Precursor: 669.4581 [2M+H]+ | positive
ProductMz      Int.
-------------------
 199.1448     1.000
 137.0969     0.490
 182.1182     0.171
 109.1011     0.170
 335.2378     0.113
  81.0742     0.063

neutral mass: 334.2256
formula: C19H30N2O3
smiles: NC(=O)C1CCOC1C1CCN(C(=O)C=C2CCC(C)CC2)CC1
name: (2R,3S)-2-{1-[2-(4-methylcyclohexylidene)acetyl]piperidin-4-yl}oxolane-3-carboxamide
instrument: Bruker timsTOF Pro 2
collision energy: 60 eV
ccs: 269.9
